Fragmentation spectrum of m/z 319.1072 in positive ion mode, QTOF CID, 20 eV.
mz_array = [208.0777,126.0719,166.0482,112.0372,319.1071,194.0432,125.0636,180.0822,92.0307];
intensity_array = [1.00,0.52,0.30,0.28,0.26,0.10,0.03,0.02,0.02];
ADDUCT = [M+H]+
FORMULA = C14H14F4N2O2
RDBE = 7
SMILES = c1cc(F)c(NC(=O)C2CC(=O)N(CC(F)(F)F)C2)cc1C
